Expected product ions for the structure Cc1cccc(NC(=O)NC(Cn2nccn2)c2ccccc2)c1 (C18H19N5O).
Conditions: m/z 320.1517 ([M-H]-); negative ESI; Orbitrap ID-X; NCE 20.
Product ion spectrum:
strong (>30%): 106.065 68.025
medium (5-30%): 118.065
